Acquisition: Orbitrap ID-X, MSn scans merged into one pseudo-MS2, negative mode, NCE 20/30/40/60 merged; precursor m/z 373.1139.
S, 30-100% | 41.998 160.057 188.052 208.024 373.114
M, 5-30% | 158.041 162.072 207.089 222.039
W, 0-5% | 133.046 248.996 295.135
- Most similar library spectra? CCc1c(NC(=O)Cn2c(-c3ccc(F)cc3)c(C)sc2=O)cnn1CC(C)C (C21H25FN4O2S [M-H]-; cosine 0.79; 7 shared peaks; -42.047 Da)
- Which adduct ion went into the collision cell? [M-H]-
- Mass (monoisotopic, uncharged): 374.1213
- Top-ranked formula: C18H19FN4O2S
- Key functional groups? amide; benzene ring; pyrazole; thiazole; aryl fluoride
- Structure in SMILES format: c1(CC)nn(C)cc1NC(=O)Cn1c(-c2ccc(F)cc2)c(C)sc1=O
